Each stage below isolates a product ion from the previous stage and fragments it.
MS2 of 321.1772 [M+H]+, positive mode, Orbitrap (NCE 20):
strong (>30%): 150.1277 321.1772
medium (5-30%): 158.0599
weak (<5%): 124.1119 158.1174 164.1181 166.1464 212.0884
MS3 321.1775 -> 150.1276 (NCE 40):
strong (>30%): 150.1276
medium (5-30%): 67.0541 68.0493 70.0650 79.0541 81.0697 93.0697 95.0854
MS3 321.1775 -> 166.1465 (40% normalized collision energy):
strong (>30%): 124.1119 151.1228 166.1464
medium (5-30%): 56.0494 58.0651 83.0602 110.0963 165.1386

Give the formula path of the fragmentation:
C18H23F2N2O+ -(C8H7F2NO)-> C10H16N+
C18H23F2N2O+ -(C8H5F2O)-> C10H18N2+
1. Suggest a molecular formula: C18H22F2N2O
2. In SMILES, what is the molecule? O=C(Cc1ccc(F)cc1F)N1CC(N2CC3CCCC3C2)C1
